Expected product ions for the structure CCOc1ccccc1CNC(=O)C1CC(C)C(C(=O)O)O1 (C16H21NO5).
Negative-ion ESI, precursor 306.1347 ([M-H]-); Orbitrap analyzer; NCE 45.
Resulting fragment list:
Big peaks, over 30%: [128.0712 154.0504]
Mid-size peaks, 5 to 30%: [41.9981 57.0341 98.0607 172.0610]
Small peaks, up to 5%: [70.0293 93.0341 99.0446 120.0450 122.0607 234.1131]
